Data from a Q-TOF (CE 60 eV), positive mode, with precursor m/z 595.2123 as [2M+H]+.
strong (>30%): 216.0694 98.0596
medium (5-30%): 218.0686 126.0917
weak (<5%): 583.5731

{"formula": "C14H19NO4S", "fragments": "216.0694 C9H14NO3S+, 126.0917 C7H12NO+, 98.0596 C5H8NO+", "smiles": "CS(=O)(=O)c1ccc(OCCNC(=O)C2CCC2)cc1"}
